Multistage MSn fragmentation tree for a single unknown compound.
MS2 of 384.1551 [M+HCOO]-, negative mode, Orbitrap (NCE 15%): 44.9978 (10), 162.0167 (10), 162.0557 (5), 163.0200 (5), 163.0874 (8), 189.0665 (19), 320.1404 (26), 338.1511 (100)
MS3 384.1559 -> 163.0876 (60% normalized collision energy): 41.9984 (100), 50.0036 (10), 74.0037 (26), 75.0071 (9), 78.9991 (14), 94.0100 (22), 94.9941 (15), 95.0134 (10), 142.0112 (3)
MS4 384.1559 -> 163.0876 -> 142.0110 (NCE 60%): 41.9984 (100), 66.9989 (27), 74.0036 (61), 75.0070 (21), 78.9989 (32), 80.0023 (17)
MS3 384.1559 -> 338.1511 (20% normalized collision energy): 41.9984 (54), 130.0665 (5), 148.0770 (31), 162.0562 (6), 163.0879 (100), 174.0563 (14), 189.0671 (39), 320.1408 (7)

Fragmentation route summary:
C20H22N3O5- -(C11H11NO4)-> C9H11N2O-
C20H22N3O5- -(CH2O2)-> C19H20N3O3-
Q: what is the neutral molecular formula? C19H21N3O3. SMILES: O=C(NCCNC(=O)c1ccccc1)NC1c2ccccc2CC1O.
